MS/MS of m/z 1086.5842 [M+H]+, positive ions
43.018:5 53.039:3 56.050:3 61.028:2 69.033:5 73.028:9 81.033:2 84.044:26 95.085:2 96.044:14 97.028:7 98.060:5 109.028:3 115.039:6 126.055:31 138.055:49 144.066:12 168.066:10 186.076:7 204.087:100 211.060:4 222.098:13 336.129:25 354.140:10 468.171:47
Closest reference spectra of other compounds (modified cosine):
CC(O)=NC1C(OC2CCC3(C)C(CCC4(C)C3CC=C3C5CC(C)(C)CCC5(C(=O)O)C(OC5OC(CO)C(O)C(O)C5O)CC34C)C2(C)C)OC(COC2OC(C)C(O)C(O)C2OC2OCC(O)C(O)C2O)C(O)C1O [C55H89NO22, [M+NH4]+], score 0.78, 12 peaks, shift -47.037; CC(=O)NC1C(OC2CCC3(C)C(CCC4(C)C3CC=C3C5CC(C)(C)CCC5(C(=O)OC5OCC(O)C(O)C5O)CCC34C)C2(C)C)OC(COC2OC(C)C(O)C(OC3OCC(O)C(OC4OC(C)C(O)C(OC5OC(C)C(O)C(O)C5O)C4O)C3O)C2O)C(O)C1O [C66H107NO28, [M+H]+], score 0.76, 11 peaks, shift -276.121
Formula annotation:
C54H87NO21
Main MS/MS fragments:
468.171 C18H30NO13+, 204.087 C8H14NO5+, 115.039 C5H7O3+, 97.028 C5H5O2+, 96.044 C5H6NO+, 84.044 C4H6NO+, 73.028 C3H5O2+, 43.018 C2H3O+
Substructure-indicative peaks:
204.087 = HexNAc oxonium
Any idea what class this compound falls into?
Terpene glycosides
Candidate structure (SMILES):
C1C=C2C3CC(C)(C)CCC3(C(=O)OC3OC(CO)C(O)C(O)C3O)CCC2(C)C2(C)CCC3C(C)(C)C(OC4OC(COC5OCC(O)C(O)C5OC5OCC(O)C(O)C5O)C(O)C(O)C4NC(C)=O)CCC3(C)C12
MS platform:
Orbitrap ID-X, MSn scans merged into one pseudo-MS2
Which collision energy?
NCE 15/20/40/60 merged
